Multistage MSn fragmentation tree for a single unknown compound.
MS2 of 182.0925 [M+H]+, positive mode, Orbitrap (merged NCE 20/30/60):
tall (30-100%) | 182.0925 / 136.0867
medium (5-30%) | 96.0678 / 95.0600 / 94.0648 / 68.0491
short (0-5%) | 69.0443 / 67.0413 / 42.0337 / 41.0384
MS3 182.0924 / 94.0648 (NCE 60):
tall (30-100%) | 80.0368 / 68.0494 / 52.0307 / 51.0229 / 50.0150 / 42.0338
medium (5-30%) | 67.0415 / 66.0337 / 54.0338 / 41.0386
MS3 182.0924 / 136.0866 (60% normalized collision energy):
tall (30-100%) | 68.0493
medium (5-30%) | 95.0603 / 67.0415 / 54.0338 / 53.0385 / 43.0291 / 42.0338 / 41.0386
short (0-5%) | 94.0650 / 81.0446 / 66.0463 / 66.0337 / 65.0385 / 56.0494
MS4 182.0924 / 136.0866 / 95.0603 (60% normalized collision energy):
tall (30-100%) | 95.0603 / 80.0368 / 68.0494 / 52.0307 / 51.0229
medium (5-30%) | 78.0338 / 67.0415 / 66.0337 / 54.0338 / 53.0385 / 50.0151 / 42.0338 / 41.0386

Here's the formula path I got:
C8H12N3O2+, minus CH2O2 gives C7H10N3+, minus C2H3N gives C5H7N2+
- Molecular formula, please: C8H11N3O2
- Which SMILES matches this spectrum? Cn1nc(C2CC2)nc1CC(=O)O
